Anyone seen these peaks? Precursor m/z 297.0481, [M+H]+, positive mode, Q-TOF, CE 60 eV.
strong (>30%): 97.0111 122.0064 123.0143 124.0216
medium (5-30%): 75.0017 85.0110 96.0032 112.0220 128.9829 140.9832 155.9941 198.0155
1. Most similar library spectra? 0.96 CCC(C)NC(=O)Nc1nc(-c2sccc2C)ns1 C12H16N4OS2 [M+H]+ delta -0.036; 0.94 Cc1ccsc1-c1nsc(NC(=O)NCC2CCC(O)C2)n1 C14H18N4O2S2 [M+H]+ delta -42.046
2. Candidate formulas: C11H12N4O2S2 (+2.2 ppm), C7H12ClF3N2O5 (+7.2 ppm), C21H6F2 (-9.9 ppm); 70 CHNOPSFCl formulas within 10 ppm
3. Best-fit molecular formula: C11H12N4O2S2
4. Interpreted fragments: 198.0155 C7H8N3S2+; 97.0111 C5H5S+; 96.0032 C5H4S+; 85.0110 C4H5S+
5. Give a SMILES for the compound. CC(=O)NCC(=O)Nc1nc(-c2sccc2C)ns1
6. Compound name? 2-acetamido-N-[3-(3-methylthiophen-2-yl)-1,2,4-thiadiazol-5-yl]acetamide
